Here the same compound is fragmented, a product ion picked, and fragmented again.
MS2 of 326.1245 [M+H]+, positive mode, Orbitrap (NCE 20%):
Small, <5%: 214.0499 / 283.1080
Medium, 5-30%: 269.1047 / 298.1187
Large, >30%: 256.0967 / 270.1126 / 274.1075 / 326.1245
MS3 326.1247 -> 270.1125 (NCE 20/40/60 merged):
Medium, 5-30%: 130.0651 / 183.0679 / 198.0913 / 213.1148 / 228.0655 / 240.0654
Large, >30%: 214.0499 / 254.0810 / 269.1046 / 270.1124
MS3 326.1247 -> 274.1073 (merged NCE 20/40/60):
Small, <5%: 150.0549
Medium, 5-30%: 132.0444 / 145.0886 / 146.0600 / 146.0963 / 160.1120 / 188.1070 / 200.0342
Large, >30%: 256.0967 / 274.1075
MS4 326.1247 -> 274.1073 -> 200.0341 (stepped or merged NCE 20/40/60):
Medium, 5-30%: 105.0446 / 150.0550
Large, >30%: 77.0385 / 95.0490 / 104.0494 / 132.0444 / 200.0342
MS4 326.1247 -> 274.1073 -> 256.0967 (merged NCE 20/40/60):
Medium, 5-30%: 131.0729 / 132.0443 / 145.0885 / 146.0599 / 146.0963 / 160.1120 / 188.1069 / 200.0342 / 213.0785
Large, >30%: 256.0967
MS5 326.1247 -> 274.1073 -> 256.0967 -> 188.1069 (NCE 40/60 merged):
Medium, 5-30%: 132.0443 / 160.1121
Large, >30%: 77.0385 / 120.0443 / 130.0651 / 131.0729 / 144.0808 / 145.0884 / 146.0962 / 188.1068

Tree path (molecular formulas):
C16H16N5O3+ -(H4O3)-> C16H12N5+
1. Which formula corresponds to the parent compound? C16H15N5O3
2. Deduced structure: CC1n2c(=O)c(C(=O)c3nn[nH]n3)c(O)c3cccc(c32)C1(C)C
